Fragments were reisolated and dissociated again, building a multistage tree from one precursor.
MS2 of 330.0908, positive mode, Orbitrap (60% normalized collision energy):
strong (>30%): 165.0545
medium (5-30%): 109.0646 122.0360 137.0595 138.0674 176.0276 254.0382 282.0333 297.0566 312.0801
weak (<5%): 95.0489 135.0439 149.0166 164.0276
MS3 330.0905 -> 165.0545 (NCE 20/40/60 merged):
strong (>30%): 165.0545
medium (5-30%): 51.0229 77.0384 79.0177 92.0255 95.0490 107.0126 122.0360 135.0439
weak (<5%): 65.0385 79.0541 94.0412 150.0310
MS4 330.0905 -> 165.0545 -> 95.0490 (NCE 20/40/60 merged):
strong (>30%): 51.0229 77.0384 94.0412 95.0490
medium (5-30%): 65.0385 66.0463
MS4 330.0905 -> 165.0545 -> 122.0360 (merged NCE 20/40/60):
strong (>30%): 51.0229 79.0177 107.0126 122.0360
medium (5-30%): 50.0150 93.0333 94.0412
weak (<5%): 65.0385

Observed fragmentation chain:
C16H16N3O3S+ -(C7H7N3S)-> C9H9O3+ -(C3H2O2)-> C6H7O+
C16H16N3O3S+ -(C7H7N3S)-> C9H9O3+ -(C2H3O)-> C7H6O2+
Q: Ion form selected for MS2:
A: [M+H]+
Q: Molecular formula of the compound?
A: C16H15N3O3S
Q: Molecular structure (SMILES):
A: c1(OC)cc(OC)ccc1C(=O)Nc1c(C)ccc2nsnc12
